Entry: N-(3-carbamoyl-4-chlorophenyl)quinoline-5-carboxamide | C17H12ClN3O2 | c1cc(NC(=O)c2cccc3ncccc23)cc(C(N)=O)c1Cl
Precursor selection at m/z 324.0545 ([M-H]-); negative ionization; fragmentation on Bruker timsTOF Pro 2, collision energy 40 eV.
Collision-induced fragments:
strong (>30%): 128.0507 [C9H6N-]
medium (5-30%): 245.0707 [C16H9N2O-] 281.0519 [C16H10ClN2O-] 324.0551 [C17H11ClN3O2-]
CCS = 177.0
